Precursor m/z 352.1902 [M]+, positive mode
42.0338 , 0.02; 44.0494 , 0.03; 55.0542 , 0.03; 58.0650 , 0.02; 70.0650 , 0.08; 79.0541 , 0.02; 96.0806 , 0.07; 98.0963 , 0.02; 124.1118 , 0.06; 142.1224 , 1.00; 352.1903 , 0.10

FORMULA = C22H26NO3+
SMILES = C[N+]12CCC(CC1)C(OC(=O)C(O)(c1ccccc1)c1ccccc1)C2
INSTRUMENT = Orbitrap ID-X, MSn scans merged into one pseudo-MS2
COLLISION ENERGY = stepped or merged NCE 20/40/45/60
